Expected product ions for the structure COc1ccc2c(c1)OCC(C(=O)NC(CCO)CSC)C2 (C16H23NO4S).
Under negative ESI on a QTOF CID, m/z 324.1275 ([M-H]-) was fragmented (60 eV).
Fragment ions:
# abundant [over 30%]
133.030
# less abundant [5 to 30%]
163.076 148.052 147.044 105.036
CCS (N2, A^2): 182.1
